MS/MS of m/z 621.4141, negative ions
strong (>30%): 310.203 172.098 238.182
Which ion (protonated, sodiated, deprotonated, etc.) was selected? [2M-H]-
How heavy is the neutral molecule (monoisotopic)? 311.2097
Formula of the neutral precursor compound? C17H29NO4
Enter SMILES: O=C(O)CCN(C(=O)CC1CCCCCC1)C1CCOCC1
MS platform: Bruker timsTOF Pro 2
CE: stepped 20/40/60 eV
Collision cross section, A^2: 259.8
